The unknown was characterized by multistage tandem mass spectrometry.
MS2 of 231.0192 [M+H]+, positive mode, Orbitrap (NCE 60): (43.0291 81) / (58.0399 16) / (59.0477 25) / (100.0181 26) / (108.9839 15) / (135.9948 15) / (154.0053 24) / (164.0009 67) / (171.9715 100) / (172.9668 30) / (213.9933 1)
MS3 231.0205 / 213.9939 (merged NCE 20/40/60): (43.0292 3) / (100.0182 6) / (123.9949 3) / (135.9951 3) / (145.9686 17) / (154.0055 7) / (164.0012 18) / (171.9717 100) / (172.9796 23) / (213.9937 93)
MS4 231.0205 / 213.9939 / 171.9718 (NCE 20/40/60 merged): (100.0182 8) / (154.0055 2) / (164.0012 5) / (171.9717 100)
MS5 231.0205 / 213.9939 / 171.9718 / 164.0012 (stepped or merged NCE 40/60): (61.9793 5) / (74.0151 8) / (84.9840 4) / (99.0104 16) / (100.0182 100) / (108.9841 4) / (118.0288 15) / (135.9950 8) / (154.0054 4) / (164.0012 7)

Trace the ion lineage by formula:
C8H9Cl2N4+, minus H3N gives C8H6Cl2N3+, minus CH2N2 gives C7H4Cl2N+
formula	C8H8Cl2N4
class	Benzene and substituted derivatives / Halobenzenes
smiles	NC(N)=NN=Cc1c(Cl)cccc1Cl
name	guanabenz
